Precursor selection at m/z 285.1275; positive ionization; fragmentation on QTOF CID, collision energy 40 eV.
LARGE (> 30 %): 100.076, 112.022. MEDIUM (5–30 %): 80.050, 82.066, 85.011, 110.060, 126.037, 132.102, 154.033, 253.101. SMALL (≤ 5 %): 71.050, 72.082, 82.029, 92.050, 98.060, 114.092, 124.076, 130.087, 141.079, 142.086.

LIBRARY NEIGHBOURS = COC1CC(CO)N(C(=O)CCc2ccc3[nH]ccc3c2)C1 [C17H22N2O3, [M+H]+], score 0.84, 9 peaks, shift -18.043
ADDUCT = [M+H]+
FORMULA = C13H20N2O3S
SMILES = COCC1CC(O)CN1C(=O)CCc1scnc1C
